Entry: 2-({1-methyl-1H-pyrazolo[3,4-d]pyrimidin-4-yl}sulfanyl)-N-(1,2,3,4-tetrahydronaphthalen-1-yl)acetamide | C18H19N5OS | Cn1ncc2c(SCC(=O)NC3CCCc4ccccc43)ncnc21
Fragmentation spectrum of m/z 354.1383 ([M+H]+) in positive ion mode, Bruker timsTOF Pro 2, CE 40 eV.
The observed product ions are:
91.0549 | 0.13;
116.0622 | 0.03;
129.0705 | 0.03;
131.0864 | 1.00;
133.0510 | 0.03;
179.0394 | 0.30;
207.0345 | 0.22
CCS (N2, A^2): 188.4
